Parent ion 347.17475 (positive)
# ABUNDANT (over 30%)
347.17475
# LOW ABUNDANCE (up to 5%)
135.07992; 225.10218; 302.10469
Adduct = [M+H]+
Candidate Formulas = C12H28FN2O6P (+1.7 ppm), C22H22N2O2 (-1.9 ppm), C13H24FN6O2P (-2.2 ppm); 25 CHNOPSFCl formulas within 5 ppm
Formula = C22H22N2O2
Fragments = 225.10218 C14H13N2O+
Rdbe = 13
Name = 2-(3,4-dimethylphenoxy)-N-[4-(pyridin-4-ylmethyl)phenyl]acetamide
Smiles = Cc1ccc(OCC(=O)Nc2ccc(Cc3ccncc3)cc2)cc1C
Instrument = Orbitrap ID-X
Collision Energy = 20% (normalized)
